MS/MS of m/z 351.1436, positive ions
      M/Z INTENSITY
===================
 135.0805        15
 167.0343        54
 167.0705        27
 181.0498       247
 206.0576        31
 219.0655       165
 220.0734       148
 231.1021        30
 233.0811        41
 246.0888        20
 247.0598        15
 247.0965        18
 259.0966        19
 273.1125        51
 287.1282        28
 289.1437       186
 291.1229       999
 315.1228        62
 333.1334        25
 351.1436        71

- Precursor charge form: [M+H]+
- Monoisotopic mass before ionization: 350.1366
- Which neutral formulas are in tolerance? C18H22O7 (-0.7 ppm), C9H24F2N6O2S2 (-2.0 ppm), C18H26Cl2F2 (-4.7 ppm); 39 CHNOPSFCl formulas within 5 ppm
- What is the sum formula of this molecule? C18H22O7
- Assign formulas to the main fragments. 315.1228 C18H19O5+; 291.1229 C16H19O5+; 289.1437 C17H21O4+; 220.0734 C12H12O4+; 219.0655 C12H11O4+
- Candidate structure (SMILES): COc1cc(OC)c2c(=O)cc(CC(O)CCCCC(=O)O)oc2c1
- Instrument: Orbitrap ID-X
- Collision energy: NCE 45%
